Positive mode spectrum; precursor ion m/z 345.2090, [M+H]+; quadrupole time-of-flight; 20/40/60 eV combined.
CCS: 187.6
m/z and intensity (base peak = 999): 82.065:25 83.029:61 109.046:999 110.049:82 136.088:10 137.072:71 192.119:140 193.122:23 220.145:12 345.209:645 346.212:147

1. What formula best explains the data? C19H25FN4O
2. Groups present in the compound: amide, tertiary amine, benzene ring, piperidine, pyrazole, aryl fluoride
3. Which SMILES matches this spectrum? CC(C)c1cc(C(=O)NC2CCN(Cc3ccc(F)cc3)CC2)n[nH]1
